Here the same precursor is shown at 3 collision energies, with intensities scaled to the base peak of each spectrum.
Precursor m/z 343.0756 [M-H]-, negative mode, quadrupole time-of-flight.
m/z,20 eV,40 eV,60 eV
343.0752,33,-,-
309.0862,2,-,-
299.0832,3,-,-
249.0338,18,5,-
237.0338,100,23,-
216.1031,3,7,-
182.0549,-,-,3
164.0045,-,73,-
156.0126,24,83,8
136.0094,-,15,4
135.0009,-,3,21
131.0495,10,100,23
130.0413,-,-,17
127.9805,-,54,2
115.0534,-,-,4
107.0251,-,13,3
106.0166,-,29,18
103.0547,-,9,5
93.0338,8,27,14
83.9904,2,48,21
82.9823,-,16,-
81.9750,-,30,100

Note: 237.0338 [C10H9N2O3S-] is the top peak at low CE, replaced by 81.9750 [C3NS-] once the energy is high.
{"fragments": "249.0338 C11H9N2O3S-; 237.0338 C10H9N2O3S-; 156.0126 C6H6NO2S-; 135.0009 C6H3N2S-; 131.0495 C9H7O-; 130.0413 C9H6O-; 127.9805 C4H2NO2S-; 93.0338 C6H5O-", "formula": "C17H16N2O4S", "smiles": "CCOC(=O)c1csc(CNC(=O)C2=Cc3ccccc3OC2)n1", "name": "ethyl 2-{[(2H-chromen-3-yl)formamido]methyl}-1,3-thiazole-4-carboxylate"}
